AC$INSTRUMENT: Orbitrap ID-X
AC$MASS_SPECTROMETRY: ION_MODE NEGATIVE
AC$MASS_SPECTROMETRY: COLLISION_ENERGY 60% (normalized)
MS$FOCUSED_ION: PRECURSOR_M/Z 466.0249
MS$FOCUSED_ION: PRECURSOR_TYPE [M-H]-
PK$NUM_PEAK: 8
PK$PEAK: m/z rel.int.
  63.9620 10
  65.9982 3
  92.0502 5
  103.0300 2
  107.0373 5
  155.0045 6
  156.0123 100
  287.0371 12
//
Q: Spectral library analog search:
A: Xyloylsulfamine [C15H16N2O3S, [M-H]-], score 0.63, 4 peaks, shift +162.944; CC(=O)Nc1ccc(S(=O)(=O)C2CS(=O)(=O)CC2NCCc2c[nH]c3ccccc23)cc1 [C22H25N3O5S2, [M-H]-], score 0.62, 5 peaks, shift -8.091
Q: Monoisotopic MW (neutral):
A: 467.0318
Q: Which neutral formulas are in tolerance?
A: C20H13ClF3N3O3S (+0.8 ppm), C19H13F3N3O4PS (+1.1 ppm), C15H16ClF6N3OS2 (-1.2 ppm), C20H15F2NO6S2 (+2.8 ppm), C18H4F3N9O4 (-3.5 ppm); 201 CHNOPSFCl formulas within 5 ppm
Q: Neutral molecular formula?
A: C20H13ClF3N3O3S
Q: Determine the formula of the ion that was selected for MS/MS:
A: C20H12ClF3N3O3S-
Q: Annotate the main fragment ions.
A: 156.0123 C6H6NO2S-; 92.0502 C6H6N-; 63.9620 O2S-
Q: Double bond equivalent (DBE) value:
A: 14
Q: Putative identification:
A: Lp-PLA2-IN-3
Q: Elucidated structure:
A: N#Cc1cc(NS(=O)(=O)c2ccc(N)cc2)ccc1Oc1ccc(Cl)c(C(F)(F)F)c1
